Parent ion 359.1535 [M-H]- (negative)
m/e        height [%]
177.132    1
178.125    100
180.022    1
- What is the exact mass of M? 360.1605
- Candidate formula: C20H25ClN2O2
- What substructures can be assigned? amide, benzene ring, aryl chloride
- Write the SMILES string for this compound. NC(=O)CC(NC(=O)C12CC3CC(CC(C3)C1)C2)c1cccc(Cl)c1
- Instrument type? Bruker timsTOF Pro 2
- Which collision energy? 60 eV
- Collision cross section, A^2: 191.4
